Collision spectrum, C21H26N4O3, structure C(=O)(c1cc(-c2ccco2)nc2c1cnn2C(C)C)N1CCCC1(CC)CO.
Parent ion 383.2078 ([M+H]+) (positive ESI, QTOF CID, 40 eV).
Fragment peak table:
       Product m/z  RelativeIntensity
          341.1617                100
          226.0983                 65
          254.0931                 43
          212.0468                 20
          186.0670                 15
          383.2091                 13
          184.0514                 12
          185.0593                 10
          229.0729                  7
           95.0860                  7
          323.1519                  5
          158.0717                  4
          230.0568                  4
          112.1127                  3
          202.0621                  2
          119.0497                  2
